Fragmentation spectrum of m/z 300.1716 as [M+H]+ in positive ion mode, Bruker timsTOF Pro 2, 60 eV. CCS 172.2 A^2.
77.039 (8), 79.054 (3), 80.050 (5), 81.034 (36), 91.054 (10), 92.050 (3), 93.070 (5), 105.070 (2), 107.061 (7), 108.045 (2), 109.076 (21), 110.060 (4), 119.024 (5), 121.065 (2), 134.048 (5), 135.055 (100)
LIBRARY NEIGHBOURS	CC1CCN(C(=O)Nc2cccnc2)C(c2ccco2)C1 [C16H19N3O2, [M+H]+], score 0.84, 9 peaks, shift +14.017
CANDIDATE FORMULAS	C14H22FN3O3 (-0.7 ppm), C16H26ClNO2 (-3.0 ppm), C17H21N3O2 (+3.2 ppm), C12H19F2N7 (-8.9 ppm); 22 CHNOPSFCl formulas within 10 ppm
FORMULA	C17H21N3O2
FRAGMENTS	135.055 C7H7N2O+; 109.076 C6H9N2+; 81.034 C5H5O+
SMILES	Cc1cnccc1NC(=O)N1CCC(C)CC1c1ccco1
